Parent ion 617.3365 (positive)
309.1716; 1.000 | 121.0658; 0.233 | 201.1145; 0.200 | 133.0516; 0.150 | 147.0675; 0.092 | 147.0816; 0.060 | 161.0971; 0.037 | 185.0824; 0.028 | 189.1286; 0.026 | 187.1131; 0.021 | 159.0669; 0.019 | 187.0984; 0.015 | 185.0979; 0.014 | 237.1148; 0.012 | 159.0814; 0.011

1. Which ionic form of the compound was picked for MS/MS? [2M+H]+
2. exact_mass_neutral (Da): 308.1637
3. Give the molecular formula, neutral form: C18H20N4O
4. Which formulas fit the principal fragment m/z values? 309.1716 C18H21N4O+; 201.1145 C11H13N4+; 121.0658 C8H9O+
5. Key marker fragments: 121.0658 = methoxybenzyl
6. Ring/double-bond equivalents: 11
7. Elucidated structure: COc1ccc(CC2CCN(c3cnc(C#N)cn3)CC2)cc1
8. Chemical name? 5-{4-[(4-methoxyphenyl)methyl]piperidin-1-yl}pyrazine-2-carbonitrile
9. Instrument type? Bruker timsTOF Pro 2
10. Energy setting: 60 eV
11. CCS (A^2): 271.5
